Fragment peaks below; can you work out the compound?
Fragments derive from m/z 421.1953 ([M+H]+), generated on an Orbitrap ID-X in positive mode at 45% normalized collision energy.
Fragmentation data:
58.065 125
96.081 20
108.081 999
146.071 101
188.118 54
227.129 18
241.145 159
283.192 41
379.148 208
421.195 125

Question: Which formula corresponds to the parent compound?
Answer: C20H23F3N6O
Question: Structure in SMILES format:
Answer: CC(C)n1c(N2CC3CN(Cc4nnc(C(F)(F)F)o4)CC3C2)nc2ccccc21
